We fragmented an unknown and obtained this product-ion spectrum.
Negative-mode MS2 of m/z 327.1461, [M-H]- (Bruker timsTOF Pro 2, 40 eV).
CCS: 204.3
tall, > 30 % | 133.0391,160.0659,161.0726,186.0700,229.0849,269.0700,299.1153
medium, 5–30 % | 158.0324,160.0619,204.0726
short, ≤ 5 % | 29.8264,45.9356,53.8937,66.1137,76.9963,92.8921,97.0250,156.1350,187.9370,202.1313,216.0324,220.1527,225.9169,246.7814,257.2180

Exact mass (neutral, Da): 328.1535. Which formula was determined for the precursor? C17H19N4O3-. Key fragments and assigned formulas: 186.0700 C10H8N3O-, 161.0726 C9H9N2O-, 160.0659 C9H8N2O-. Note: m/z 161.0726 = C9H9N2O-. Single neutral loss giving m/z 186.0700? C7H11NO2. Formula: C17H20N4O3. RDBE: 10. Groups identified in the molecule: amide, benzene ring, imidazole. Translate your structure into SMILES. CCn1c(=O)[nH]c2cc(C(=O)NC(C)c3c(C)noc3C)ccc21.
